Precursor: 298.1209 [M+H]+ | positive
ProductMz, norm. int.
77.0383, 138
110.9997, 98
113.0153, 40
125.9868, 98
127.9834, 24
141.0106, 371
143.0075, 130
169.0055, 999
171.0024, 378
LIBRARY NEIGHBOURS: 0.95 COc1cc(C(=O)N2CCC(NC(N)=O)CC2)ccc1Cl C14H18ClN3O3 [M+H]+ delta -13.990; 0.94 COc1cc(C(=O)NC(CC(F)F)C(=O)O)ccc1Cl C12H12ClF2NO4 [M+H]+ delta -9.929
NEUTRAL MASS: 297.1132
FORMULA: C15H20ClNO3
PRECURSOR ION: C15H21ClNO3+
GROUPS: amide; alcohol; methoxy; benzene ring; pyrrolidine; aryl chloride
SMILES: COc1cc(C(=O)N2CCCC2C(C)(C)O)ccc1Cl
INSTRUMENT: Bruker timsTOF Pro 2
COLLISION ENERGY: 40 eV
CCS: 169.3
